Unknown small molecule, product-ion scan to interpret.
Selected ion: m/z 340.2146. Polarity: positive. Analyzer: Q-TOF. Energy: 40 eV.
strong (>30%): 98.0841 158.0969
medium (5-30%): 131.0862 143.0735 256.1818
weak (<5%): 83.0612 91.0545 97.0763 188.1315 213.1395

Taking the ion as [M+H]+, the neutral mass is 340.2146 - 1.0073 = 339.2073 Da.
21 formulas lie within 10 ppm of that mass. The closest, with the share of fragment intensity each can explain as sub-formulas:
C17H30N3O2P -0.7 ppm, 93%
C16H26FN5O2 +0.8 ppm, 93%
C19H25N5O +4.2 ppm, 100%
C16H29N5OS -5.8 ppm, 93%
Chosen: C19H25N5O. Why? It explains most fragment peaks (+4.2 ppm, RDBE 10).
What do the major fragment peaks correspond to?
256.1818 C16H22N3+, loss of C3H4N2O
158.0969 C11H12N+, loss of C8H14N4O
143.0735 C10H9N+, loss of C9H17N4O
131.0862 C10H11+, loss of C9H15N5O
98.0841 C5H10N2+, loss of C14H16N3O
97.0763 C5H9N2+, loss of C14H17N3O
83.0612 C4H7N2+, loss of C15H19N3O
Matched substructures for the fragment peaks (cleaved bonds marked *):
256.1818 *C1CN(Cc2ccccc2C(C)(C)C#N)CCN1C
158.0969 *Cc1ccccc1C(C)(C)C#N
143.0735 *c1ccccc1C(C)(C)C#N
131.0862 *Cc1ccccc1C(*)(C)C
Conclusion: 2-methyl-2-(2-{[4-methyl-3-(3-methyl-1,2,4-oxadiazol-5-yl)piperazin-1-yl]methyl}phenyl)propanenitrile, C19H25N5O, Cc1noc(C2CN(Cc3ccccc3C(C)(C)C#N)CCN2C)n1.
